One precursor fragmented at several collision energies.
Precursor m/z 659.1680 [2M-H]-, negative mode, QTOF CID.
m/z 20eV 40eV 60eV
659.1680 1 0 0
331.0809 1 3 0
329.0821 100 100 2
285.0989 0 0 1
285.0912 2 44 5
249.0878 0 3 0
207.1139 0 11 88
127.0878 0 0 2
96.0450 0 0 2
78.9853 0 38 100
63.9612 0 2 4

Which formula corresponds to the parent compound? C13H18N2O6S. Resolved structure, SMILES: CS(=O)(=O)N1CCCCC1C(=O)NCc1ccc(C(=O)O)o1.
